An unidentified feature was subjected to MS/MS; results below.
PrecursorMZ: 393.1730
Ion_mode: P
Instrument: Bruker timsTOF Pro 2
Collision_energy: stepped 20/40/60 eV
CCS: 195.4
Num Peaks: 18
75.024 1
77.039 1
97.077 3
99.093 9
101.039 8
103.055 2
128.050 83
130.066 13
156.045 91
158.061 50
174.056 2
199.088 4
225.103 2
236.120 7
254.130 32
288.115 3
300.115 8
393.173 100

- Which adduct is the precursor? [M+H]+
- Which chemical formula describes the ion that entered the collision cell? C22H22FN4O2+
- Going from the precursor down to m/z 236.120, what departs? C10H7NO
- Neutral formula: C22H21FN4O2
- Substructures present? amide, tertiary amine, benzene ring, pyridine, piperazine, aryl fluoride
- Structure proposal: O=C(CN1CCN(C(=O)c2cnc3ccccc3c2)CC1)Nc1ccc(F)cc1
